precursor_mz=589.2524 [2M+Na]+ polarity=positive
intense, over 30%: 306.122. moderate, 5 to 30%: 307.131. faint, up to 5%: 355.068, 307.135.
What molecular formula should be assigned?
C16H17N3O2
Note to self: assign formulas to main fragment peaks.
306.122 C16H17N3NaO2+
Instrument:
Bruker timsTOF Pro 2
Energy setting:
20 eV
CCS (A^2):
258.6
